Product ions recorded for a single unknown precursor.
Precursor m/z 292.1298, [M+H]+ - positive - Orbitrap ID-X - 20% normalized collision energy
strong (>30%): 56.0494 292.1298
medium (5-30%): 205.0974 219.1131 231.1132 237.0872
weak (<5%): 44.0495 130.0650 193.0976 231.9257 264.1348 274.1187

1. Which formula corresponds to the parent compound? C14H17N3O4
2. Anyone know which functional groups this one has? lactam; primary amine; carbamate; benzene ring; morpholine
3. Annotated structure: NCC1CN(c2ccc(N3CCOCC3=O)cc2)C(=O)O1
